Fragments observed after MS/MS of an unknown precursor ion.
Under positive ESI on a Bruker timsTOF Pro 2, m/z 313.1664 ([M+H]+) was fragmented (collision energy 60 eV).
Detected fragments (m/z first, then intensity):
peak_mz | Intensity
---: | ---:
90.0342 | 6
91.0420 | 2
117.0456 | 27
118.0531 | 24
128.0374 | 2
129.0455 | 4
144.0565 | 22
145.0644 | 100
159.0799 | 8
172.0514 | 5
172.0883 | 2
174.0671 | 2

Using [M+H]+, the arithmetic 313.1664 - 1.0073 gives 312.1591 Da for M.
Only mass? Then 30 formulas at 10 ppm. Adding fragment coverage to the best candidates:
C10H20N10S -0.6 ppm, 98%
C17H20N4O2 +1.6 ppm, 100%
C10H17FN10O +6.5 ppm, 98%
C15H19F3N4 +9.4 ppm, 100%
On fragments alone C17H20N4O2 and C15H19F3N4 are a draw. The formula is C17H20N4O2 (+1.6 ppm, RDBE 10).
Candidate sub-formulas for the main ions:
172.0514 C9H6N3O+, loss of C8H15NO
144.0565 C8H6N3+, loss of C9H15NO2
129.0455 C8H5N2+, loss of C9H16N2O2
90.0342 C6H4N+, loss of C11H17N3O2
On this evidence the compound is 7-[3-(cyclopropylmethyl)morpholine-4-carbonyl]quinazolin-4-amine (C17H20N4O2), SMILES C1CC1CC1COCCN1C(=O)c1ccc2c(N)ncnc2c1.
